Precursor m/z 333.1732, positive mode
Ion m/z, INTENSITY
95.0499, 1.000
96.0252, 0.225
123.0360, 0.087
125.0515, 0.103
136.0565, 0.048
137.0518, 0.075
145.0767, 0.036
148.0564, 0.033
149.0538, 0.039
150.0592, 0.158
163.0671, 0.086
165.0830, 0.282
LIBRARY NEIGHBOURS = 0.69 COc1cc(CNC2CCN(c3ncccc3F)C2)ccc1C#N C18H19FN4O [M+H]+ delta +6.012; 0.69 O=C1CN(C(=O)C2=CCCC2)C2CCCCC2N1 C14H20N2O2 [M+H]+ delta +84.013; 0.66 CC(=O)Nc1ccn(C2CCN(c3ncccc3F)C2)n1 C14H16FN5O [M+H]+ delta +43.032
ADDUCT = [M+H]+
FORMULA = C17H21FN4O2
FRAGMENTS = 165.0830 C9H10FN2+, 150.0592 C8H7FN2+, 96.0252 C5H3FN+
SMILES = N(C)(Cc1ccc(C)o1)C(=O)NC1CCN(c2ncccc2F)C1
INSTRUMENT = Bruker timsTOF Pro 2
COLLISION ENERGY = 60 eV
CCS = 176.4
